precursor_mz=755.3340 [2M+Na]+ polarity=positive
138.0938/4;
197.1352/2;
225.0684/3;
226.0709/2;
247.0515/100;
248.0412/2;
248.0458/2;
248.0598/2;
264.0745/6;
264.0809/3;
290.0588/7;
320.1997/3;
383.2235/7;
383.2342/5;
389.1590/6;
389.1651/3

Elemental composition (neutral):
C17H26N4O3S
State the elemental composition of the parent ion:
C34H52N8NaO6S2+
Which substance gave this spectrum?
1-cyclohexyl-3-{2-[(4-hydroxy-6-propylpyrimidin-2-yl)sulfanyl]propanoyl}urea
Predicted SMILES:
CCCc1cc(O)nc(SC(C)C(=O)NC(=O)NC2CCCCC2)n1
MS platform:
Bruker timsTOF Pro 2
Energy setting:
60 eV
Collision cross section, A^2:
283.0
